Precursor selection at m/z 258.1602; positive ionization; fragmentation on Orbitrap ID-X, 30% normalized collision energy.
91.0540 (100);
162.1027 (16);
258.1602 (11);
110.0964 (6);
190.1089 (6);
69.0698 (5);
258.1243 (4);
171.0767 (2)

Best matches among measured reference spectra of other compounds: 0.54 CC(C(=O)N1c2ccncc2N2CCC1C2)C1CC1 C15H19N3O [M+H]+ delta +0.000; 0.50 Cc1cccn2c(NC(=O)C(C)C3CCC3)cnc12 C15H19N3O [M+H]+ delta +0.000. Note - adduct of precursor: [M+H]+. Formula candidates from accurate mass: C15H19N3O (+0.4 ppm), C7H21ClFN7 (-0.7 ppm), C12H20FN3O2 (-4.0 ppm). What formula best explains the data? C15H19N3O. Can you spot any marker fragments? 91.0540 = benzyl/tropylium. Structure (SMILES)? c1ccc(CNc2nnc(CC3CCCC3)o2)cc1.
